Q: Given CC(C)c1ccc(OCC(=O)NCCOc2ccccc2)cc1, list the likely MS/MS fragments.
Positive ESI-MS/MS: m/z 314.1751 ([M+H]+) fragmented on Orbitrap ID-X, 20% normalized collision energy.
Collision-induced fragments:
- large (30-100%): 220.1332
- medium (5-30%): 314.1751 178.0861 91.0539
- small (0-5%): 150.0911 149.0959 108.0804 85.0520
